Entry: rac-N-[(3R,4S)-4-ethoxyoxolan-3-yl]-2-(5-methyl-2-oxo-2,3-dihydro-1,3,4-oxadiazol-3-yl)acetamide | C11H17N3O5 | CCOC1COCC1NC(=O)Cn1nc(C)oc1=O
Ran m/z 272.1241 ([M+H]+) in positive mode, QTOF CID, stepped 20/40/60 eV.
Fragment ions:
strong (>30%): 116.0462 [C3H6N3O2+] 226.0828 [C9H12N3O4+]
medium (5-30%): 87.0559 [C3H7N2O+] 158.0570 [C5H8N3O3+] 167.0464 [C7H7N2O3+] 184.0726 [C7H10N3O3+] 230.1140 [C9H16N3O4+]
weak (<5%): 69.0341 [C4H5O+] 99.0198 [C3H3N2O2+]
